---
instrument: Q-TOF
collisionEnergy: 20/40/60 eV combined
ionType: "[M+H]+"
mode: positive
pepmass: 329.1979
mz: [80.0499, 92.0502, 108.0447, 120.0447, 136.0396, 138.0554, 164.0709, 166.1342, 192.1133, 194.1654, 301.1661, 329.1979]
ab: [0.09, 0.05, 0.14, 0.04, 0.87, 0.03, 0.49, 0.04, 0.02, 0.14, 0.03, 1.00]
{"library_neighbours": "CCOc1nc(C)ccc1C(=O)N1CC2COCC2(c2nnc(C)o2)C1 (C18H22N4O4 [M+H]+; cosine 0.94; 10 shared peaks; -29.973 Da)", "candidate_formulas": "C18H24N4O2 (+2.1 ppm), C17H29ClN2O2 (-3.5 ppm), C13H25ClN8 (+4.7 ppm), C12H29ClN4O4 (+8.8 ppm); 29 CHNOPSFCl formulas within 10 ppm", "formula": "C18H24N4O2", "precursor_ion": "C18H25N4O2+", "groups": "amide; pyridine; piperidine; imidazole", "smiles": "CCOc1nc(C)ccc1C(=O)N1CCCC(c2nccn2C)C1"}
